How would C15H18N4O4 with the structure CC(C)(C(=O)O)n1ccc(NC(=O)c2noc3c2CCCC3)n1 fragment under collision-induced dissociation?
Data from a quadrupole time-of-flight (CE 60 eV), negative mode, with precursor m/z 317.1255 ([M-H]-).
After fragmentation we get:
1) (66.0361 0.129) C4H4N-
2) (120.0438 0.076) C7H6NO-
3) (122.0610 1.000) C7H8NO-
